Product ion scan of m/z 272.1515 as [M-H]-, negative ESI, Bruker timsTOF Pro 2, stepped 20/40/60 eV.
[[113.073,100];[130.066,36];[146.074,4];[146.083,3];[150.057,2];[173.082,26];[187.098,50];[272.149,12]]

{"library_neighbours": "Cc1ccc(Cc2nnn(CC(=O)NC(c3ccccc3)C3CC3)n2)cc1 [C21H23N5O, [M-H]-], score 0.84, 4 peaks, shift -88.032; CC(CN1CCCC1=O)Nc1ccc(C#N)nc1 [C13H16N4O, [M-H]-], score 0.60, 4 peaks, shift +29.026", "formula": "C14H19N5O", "fragments": "187.098 C10H11N4-; 173.082 C9H9N4-", "groups": "amide; benzene ring", "smiles": "Cc1ccc(Cc2nnn(CC(=O)NC(C)C)n2)cc1", "name": "2-{5-[(4-methylphenyl)methyl]-2H-1,2,3,4-tetrazol-2-yl}-N-(propan-2-yl)acetamide"}
